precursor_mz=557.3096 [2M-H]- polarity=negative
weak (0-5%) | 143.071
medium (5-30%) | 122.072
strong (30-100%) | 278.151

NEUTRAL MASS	279.1583
FORMULA	C14H21N3O3
PRECURSOR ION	C28H41N6O6-
FRAGMENTS	278.151 C14H20N3O3-, 122.072 C6H8N3-
GROUPS	carboxylic acid; pyrimidine
SMILES	Cc1cc(NCC(C(=O)O)C2CCOCC2)nc(C)n1
INSTRUMENT	Bruker timsTOF Pro 2
COLLISION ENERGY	40 eV
CCS	234.9
